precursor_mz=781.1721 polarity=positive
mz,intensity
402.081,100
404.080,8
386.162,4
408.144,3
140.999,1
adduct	[2M+Na]+
formula	C18H21NO4S2
precursor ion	C36H42N2NaO8S4+
smiles	CCOc1cccc(C(=O)N(Cc2cccs2)C2CCS(=O)(=O)C2)c1
instrument	Bruker timsTOF Pro 2
collision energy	60 eV
ccs	268.8
